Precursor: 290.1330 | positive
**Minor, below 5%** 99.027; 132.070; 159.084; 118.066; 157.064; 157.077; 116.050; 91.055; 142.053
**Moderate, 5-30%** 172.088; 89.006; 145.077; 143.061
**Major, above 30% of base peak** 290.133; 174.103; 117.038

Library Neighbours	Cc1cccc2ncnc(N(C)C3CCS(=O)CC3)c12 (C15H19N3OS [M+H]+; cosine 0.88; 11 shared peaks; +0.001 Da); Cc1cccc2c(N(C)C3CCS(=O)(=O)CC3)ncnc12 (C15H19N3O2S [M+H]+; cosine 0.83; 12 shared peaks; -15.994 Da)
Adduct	[M+H]+
Formula	C15H19N3OS
Fragments	174.103 C10H12N3+, 172.088 C10H10N3+, 145.077 C9H9N2+, 143.061 C9H7N2+, 117.038 C5H9OS+, 99.027 C5H7S+, 89.006 C3H5OS+
Smiles	Cc1cccc2c(N(C)C3CCS(=O)CC3)ncnc12
Name	4-[methyl(8-methylquinazolin-4-yl)amino]-1lambda4-thian-1-one
Instrument	Bruker timsTOF Pro 2
Collision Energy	stepped 20/40/60 eV
